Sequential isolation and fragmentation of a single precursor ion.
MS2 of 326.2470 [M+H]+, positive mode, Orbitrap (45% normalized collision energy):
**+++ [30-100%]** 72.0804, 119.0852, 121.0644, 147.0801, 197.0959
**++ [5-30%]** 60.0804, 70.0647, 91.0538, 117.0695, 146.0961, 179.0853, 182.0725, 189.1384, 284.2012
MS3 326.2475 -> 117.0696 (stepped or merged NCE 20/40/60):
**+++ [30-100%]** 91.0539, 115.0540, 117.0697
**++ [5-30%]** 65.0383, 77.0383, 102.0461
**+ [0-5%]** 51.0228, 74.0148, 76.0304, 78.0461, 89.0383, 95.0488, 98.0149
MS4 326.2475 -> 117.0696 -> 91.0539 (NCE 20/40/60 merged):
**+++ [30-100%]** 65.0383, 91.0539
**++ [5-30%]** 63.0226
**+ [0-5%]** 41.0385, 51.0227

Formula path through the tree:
C22H32NO+ -(C13H23NO)-> C9H9+ -(C2H2)-> C7H7+
1. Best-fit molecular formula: C22H31NO
2. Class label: Benzenoids > Benzene and substituted derivatives > Diphenylmethanes
3. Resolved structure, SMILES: Cc1ccc(O)c(C(CCN(C(C)C)C(C)C)c2ccccc2)c1
4. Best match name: tolterodine
